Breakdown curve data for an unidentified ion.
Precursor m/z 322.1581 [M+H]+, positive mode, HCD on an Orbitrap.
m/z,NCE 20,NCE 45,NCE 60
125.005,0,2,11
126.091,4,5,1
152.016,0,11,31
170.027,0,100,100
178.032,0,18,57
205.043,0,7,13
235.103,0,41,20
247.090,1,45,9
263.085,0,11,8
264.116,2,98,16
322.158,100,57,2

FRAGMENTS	264.116 C13H18N3OS+, 263.085 C13H15N2O2S+, 247.090 C13H15N2OS+, 205.043 C10H9N2OS+
FORMULA	C16H23N3O2S
SMILES	c12c3c(sc1nc(CCCCC)n(N)c2=O)COC(C)(C)C3
